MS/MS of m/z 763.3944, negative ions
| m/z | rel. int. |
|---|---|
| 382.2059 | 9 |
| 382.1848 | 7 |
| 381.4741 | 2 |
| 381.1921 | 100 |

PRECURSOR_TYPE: [2M-H]-. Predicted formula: C21H26N4O3. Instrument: Bruker timsTOF Pro 2. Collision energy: 20 eV. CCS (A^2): 274.1.
